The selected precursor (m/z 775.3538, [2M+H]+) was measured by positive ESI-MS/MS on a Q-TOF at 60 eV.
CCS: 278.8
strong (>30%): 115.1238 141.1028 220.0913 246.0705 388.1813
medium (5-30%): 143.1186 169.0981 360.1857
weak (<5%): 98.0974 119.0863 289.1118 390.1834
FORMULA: C19H25N5O2S
RDBE: 10
SMILES: CC(C)C1C(=O)NCCN1C(=O)Nc1nnc(C(C)(C)c2ccccc2)s1
